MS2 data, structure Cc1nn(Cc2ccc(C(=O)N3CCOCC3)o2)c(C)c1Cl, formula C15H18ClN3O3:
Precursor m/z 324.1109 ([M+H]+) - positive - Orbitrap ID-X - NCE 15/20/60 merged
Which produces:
big peaks (30-100%): 81.0332 [C5H5O+]; 194.0811 [C10H12NO3+]
mid-size peaks (5-30%): 166.0862 [C9H12NO2+]; 324.1110 [C15H19ClN3O3+]
small peaks (0-5%): 45.0333 [C2H5O+]; 53.0383 [C4H5+]; 54.0336 [C3H4N+]; 122.0597 [C7H8NO+]
